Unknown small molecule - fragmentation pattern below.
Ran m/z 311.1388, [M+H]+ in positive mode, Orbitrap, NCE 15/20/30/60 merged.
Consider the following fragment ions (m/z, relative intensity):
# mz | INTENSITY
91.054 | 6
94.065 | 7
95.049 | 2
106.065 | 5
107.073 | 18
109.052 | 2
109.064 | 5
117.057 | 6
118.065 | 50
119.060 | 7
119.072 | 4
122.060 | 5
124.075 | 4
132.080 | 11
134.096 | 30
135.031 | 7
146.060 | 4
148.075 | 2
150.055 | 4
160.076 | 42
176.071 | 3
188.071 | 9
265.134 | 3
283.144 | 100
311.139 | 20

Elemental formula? C18H18N2O3
Translate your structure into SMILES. COc1ccccc1N1C(=O)CC(Nc2ccc(C)cc2)C1=O
